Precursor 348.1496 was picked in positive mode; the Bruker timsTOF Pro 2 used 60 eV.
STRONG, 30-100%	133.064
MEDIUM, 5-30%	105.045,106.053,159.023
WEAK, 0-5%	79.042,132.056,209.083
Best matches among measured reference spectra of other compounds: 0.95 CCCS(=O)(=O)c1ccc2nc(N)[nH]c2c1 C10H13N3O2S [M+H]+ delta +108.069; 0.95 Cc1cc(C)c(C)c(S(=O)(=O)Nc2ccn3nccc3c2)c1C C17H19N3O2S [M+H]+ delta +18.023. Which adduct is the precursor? [M+H]+. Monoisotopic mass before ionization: 347.1416. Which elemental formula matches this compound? C16H21N5O2S. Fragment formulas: 159.023 C5H7N2O2S+; 132.056 C7H6N3+. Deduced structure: Cc1nn(C(C)(C)C)c(C)c1S(=O)(=O)Nc1cccc2[nH]cnc12.
